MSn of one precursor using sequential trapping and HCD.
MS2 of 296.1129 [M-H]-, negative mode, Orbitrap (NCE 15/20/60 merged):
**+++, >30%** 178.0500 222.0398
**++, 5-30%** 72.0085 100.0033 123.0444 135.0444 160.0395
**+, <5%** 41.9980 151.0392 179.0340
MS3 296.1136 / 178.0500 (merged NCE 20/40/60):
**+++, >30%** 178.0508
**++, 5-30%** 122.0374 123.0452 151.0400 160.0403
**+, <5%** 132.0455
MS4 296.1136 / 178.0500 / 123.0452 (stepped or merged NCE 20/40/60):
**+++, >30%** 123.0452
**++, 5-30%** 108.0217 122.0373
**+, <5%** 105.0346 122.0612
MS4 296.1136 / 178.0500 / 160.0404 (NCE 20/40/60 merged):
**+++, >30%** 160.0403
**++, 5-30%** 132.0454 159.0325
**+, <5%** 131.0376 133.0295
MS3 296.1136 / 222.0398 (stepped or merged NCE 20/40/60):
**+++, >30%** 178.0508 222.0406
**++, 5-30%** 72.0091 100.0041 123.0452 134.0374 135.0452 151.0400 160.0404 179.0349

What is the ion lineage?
C14H18NO6-, minus C5H10O3 gives C9H8NO3-, minus C2HNO gives C7H7O2-
C14H18NO6-, minus C5H10O3 gives C9H8NO3-, minus H2O gives C9H6NO2-
C14H18NO6-, minus C4H10O gives C10H8NO5-
1. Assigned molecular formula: C14H19NO6
2. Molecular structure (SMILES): CC(C)(C)OC(=O)NC(Cc1ccc(O)c(O)c1)C(=O)O
